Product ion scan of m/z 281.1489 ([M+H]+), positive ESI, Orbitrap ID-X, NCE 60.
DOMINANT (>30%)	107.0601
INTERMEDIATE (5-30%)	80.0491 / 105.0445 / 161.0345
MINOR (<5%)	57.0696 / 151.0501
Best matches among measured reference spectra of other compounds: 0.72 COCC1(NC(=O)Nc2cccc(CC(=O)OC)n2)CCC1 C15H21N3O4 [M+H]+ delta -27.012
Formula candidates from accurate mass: C8H21N6O3P (+1.2 ppm), C12H22F2N2OS (-1.7 ppm), C14H20N2O4 (-2.4 ppm); 8 CHNOPSFCl formulas within 5 ppm
Neutral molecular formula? C14H20N2O4
Translate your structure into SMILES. CCOC(=O)C(NC(=O)OC(C)(C)C)c1ccncc1
